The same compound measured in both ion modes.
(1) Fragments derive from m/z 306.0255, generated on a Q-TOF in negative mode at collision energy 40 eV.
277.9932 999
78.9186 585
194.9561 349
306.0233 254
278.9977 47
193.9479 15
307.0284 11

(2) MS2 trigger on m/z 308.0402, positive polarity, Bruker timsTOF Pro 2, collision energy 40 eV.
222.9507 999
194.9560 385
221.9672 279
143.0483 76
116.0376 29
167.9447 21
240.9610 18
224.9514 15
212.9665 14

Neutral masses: 307.0328 from 306.0255 as [M-H]-; 307.0329 from 308.0402 as [M+H]+.
MolecularFormula: C13H14BrN3O. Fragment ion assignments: from the [M+H]+ precursor, 222.9507 C8H4BrN2O+; 221.9672 C8H5BrN3+; 194.9560 C7H4BrN2+. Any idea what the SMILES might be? O=C(NCC1CCC1)c1cc(Br)cc2[nH]cnc12.
